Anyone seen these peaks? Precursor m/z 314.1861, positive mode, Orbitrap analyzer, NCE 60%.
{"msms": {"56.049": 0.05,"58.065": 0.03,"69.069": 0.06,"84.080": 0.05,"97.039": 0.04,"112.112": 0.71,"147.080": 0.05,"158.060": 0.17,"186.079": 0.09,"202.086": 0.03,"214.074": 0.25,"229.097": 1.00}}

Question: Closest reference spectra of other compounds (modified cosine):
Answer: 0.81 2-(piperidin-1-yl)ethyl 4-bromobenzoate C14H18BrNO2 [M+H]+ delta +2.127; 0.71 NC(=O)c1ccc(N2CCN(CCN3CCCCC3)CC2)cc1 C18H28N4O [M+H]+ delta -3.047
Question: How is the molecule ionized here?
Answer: [M+H]+
Question: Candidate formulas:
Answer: C18H23N3O2 (-0.6 ppm), C15H27ClF3N (+1.3 ppm), C11H23N9S (-2.8 ppm), C13H23F4N3O (+3.5 ppm), C15H24FN3O3 (-4.3 ppm); 13 CHNOPSFCl formulas within 5 ppm
Question: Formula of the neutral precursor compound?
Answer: C18H23N3O2
Question: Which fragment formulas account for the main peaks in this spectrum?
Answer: 229.097 C13H13N2O2+, 214.074 C12H10N2O2+, 186.079 C11H10N2O+, 112.112 C7H14N+, 69.069 C5H9+
Question: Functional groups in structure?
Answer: methoxy, tertiary amine, benzene ring, piperidine, pyrimidine
Question: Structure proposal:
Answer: COc1ccc(-c2cc(=O)n(CCN3CCCCC3)cn2)cc1
